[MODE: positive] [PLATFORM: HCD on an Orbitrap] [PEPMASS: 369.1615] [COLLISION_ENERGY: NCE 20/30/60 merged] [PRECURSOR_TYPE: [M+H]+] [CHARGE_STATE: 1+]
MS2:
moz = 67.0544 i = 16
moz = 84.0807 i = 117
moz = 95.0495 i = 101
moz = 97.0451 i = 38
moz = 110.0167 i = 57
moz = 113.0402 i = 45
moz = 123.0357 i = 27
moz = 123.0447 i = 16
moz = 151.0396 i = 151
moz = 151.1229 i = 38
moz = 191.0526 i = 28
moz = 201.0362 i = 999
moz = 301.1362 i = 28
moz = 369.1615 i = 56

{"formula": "C18H22F2N2O4", "smiles": "COc1ccc(C(=O)N2CCC(NC(=O)C3CC3)CC2)cc1OC(F)F"}
